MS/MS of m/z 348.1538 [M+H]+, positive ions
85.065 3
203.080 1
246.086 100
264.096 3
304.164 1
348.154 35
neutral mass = 347.1457
formula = C15H20F3N3O3
smiles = O=C(OCC1CCCO1)N1CCC(c2ncc(C(F)(F)F)[nH]2)CC1
instrument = Bruker timsTOF Pro 2
collision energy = 20 eV
ccs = 170.2
